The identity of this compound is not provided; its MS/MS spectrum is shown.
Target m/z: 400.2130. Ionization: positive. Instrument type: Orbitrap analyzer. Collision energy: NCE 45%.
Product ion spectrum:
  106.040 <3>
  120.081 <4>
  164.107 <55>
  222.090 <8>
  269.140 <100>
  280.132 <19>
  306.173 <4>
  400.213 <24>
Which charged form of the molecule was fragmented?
[M+H]+
Exact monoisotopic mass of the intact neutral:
399.2059
Proposed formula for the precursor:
C24H26N5O+
Major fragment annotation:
280.132 C16H16N4O+, 222.090 C13H10N4+, 164.107 C10H14NO+
Ion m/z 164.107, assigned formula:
C10H14NO+
The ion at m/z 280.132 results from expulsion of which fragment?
C8H10N
Assigned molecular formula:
C24H25N5O
Note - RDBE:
15
Groups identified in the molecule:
aniline nitrogen, benzene ring, morpholine, imidazole
Tentative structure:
Cc1cc(C)cc(Nc2c(-c3ccc(N4CCOCC4)cc3)nc3cnccn23)c1
What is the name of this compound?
N-(3,5-DIMETHYLPHENYL)-2-[4-(MORPHOLIN-4-YL)PHENYL]IMIDAZO[1,2-A]PYRAZIN-3-AMINE
